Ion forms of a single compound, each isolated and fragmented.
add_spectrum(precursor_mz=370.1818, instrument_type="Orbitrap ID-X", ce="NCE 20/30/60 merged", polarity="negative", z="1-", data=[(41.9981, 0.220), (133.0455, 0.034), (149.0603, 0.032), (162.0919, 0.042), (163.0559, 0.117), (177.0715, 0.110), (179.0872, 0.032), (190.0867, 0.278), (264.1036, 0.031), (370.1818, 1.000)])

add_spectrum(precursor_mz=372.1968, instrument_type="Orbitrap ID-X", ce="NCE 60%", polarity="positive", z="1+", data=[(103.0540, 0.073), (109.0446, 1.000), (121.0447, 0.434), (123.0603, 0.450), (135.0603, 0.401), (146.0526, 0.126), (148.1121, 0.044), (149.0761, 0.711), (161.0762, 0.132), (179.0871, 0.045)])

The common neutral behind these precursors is 371.1891 from 370.1818 as [M-H]-; 371.1895 from 372.1968 as [M+H]+.
{"formula": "C22H26FNO3", "fragments": "from the [M-H]- precursor, 190.0867 C11H12NO2-, 179.0872 C11H12FO-, 162.0919 C10H12NO-, 133.0455 C9H6F-, 41.9981 CNO-", "smiles": "Cc1cc(C)cc(C(O)CNC(=O)C2(c3ccc(F)cc3)CCOCC2)c1"}
